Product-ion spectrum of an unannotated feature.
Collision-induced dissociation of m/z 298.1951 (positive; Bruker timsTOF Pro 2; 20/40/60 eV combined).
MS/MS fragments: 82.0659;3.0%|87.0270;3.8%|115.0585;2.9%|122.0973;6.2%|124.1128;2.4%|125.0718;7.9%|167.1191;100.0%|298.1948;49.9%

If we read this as [M+H]+, the neutral should be 298.1951 - 1.0073 = 297.1878 Da.
Candidate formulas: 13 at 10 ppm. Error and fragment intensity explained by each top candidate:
C15H27N3OS +1.1 ppm, 100%
C8H24FN9S +6.3 ppm, 89%
C16H28NO2P +6.9 ppm, 95%
C15H24FN3O2 +8.6 ppm, 95%
In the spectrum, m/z 87.0270 is attributed to C4H7S+ from C15H27N3OS, which C16H28NO2P cannot reproduce.
Fragment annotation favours C15H27N3OS, with a +1.1 ppm error and RDBE of 4.
Annotated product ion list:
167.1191 C9H15N2O+, loss of C6H13NS
125.0718 C6H9N2O+, loss of C9H19NS
122.0973 C8H12N+, loss of C7H16N2OS
87.0270 C4H7S+, loss of C11H21N3O
82.0659 C5H8N+, loss of C10H20N2OS
So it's C1CSC(C)(C)CN1C(=O)NCC1CCN(C2CC2)C1, which fits C15H27N3OS.
